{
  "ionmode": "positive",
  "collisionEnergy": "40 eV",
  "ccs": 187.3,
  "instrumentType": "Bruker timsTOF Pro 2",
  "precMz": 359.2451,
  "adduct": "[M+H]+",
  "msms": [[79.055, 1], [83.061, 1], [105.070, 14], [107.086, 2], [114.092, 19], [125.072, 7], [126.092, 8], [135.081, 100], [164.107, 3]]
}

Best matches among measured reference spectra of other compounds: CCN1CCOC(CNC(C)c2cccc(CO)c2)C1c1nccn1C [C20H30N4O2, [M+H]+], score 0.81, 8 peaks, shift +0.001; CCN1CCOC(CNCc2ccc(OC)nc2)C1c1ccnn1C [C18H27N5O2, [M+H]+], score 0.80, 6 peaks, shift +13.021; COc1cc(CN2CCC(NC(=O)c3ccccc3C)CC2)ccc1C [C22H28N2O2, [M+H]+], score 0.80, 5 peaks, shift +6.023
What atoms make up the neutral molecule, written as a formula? C20H30N4O2
Top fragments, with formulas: 135.081 C9H11O+, 126.092 C7H12NO+, 125.072 C6H9N2O+, 114.092 C6H12NO+, 105.070 C8H9+
Annotation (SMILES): CCN1CCOC(CNCc2cc(C)ccc2OC)C1c1nccn1C
Assigned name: {[(2S,3S)-4-ethyl-3-(1-methyl-1H-imidazol-2-yl)morpholin-2-yl]methyl}[(2-methoxy-5-methylphenyl)methyl]amine
